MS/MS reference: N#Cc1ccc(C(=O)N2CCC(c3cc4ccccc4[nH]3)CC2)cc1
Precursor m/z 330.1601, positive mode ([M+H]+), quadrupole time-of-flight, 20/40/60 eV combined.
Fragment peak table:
130.0293(100) C8H4NO+,
330.1607(97) C21H20N3O+,
102.0344(56) C7H4N+,
217.0281(28),
213.1025(25) C13H13N2O+,
130.0408(17),
189.0326(13),
216.0316(4)
Ion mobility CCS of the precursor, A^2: 182.2
